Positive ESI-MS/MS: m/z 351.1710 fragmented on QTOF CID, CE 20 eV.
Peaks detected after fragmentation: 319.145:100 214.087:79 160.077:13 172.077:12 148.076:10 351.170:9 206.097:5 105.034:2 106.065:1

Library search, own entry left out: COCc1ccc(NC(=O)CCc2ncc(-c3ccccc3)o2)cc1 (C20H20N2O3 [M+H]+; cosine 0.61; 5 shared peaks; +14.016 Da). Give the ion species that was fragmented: [M+H]+. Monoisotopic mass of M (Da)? 350.1630. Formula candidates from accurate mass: C14H27F4O3P (+0.9 ppm), C21H22N2O3 (+1.9 ppm), C11H20F2N8O3 (+3.1 ppm), C16H23ClN6O (+4.4 ppm), C21H25ClF2 (+7.0 ppm); 55 CHNOPSFCl formulas within 10 ppm. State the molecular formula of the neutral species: C21H22N2O3. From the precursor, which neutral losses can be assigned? CH4O (methanol) to 319.145. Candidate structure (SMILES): c1ccc(NC(=O)CCCc2ncc(-c3ccccc3)o2)c(COC)c1.
